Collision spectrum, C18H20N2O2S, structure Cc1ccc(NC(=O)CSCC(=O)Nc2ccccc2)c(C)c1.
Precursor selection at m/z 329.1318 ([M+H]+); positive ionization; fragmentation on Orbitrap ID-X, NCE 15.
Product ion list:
106.0652:3 = C7H8N+
122.0964:2 = C8H12N+
134.0966:5 = C9H12N+
180.0478:37 = C9H10NOS+
208.0427:57 = C10H10NO2S+
208.0789:75 = C11H14NOS+
220.1442:6
236.0739:100 = C12H14NO2S+
311.1210:4 = C18H19N2OS+
329.1315:25 = C18H21N2O2S+
